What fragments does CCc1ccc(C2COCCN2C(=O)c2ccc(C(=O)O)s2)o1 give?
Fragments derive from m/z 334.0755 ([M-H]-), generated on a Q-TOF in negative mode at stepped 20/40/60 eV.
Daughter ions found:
# Abundant (above 30% of base peak)
290.0868
# Less abundant (5-30%)
119.0508; 124.0778; 126.9854; 137.0594; 164.0683
